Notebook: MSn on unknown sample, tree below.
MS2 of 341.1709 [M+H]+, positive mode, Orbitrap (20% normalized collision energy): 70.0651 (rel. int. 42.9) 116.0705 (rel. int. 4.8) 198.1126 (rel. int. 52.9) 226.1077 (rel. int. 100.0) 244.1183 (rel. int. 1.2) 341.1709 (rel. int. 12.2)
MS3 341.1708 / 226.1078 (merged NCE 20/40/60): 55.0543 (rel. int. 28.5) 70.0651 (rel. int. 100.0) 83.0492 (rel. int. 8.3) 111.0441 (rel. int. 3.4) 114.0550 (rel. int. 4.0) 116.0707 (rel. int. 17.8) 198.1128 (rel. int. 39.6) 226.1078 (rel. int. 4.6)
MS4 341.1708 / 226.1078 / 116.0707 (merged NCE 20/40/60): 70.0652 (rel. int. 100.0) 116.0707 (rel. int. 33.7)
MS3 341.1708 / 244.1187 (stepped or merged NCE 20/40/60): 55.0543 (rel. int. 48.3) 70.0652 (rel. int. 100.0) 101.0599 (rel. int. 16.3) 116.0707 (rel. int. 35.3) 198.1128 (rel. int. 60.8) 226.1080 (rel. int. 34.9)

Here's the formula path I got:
C16H25N2O6+, minus C5H9NO2 gives C11H16NO4+, minus C6H6O2 gives C5H10NO2+
Q: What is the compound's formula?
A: C16H24N2O6
Q: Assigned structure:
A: O=C(O)C1CCCN1C(=O)CCCCC(=O)N1CCCC1C(=O)O
Q: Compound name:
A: Miridesap
